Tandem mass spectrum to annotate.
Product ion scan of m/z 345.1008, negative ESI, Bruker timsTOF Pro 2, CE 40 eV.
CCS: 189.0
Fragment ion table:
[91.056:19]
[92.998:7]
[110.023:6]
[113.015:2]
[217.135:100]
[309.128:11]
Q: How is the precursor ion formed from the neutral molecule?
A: [M-H]-
Q: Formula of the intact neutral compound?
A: C18H19ClN2O3
Q: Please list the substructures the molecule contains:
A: amide; benzene ring; piperidine; furan; aryl chloride
Q: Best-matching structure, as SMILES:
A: Cc1ccccc1C(=O)NC1CCN(C(=O)c2ccc(Cl)o2)CC1
Q: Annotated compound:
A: N-[1-(5-chlorofuran-2-carbonyl)piperidin-4-yl]-2-methylbenzamide
